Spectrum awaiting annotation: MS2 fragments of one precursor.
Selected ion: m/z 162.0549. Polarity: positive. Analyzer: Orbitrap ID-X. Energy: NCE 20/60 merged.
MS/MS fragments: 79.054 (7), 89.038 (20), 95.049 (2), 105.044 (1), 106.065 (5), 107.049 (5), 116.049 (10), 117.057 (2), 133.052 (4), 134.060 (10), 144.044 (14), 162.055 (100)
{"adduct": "[M+H]+", "precursor_ion": "C9H8NO2+", "fragments": "144.044 C9H6NO+, 134.060 C8H8NO+, 133.052 C8H7NO+, 116.049 C8H6N+", "formula": "C9H7NO2", "rdbe": "7", "class": "Quinolines and derivatives", "smiles": "Oc1cnc2c(O)cccc2c1", "name": "Jineol"}
